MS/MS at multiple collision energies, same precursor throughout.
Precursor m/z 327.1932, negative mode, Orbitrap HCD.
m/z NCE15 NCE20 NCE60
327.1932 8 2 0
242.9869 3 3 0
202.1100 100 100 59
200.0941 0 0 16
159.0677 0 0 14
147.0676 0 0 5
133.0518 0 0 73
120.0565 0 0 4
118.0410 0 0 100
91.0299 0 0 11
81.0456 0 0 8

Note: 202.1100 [C10H12N5-] is the top peak at low CE, replaced by 118.0410 [C6H4N3-] once the energy is high.
So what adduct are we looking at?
[M-H]-
Q: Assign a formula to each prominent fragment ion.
202.1100 C10H12N5-; 200.0941 C10H10N5-; 159.0677 C8H7N4-; 133.0518 C6H5N4-; 118.0410 C6H4N3-; 91.0299 C5H3N2-
Deduce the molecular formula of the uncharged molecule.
C17H24N6O
Please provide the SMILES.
CC1CCCC1NC(=O)N1CCC(Nc2ccc3nccn3n2)C1
